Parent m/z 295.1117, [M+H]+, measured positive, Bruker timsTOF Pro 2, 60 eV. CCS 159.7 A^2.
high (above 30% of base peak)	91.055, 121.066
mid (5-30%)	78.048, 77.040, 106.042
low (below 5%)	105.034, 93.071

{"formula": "C14H18N2O3S", "smiles": "C=CCNC(=O)NC(=O)CSCc1cccc(OC)c1", "name": "1-(2-{[(3-methoxyphenyl)methyl]sulfanyl}acetyl)-3-(prop-2-en-1-yl)urea"}
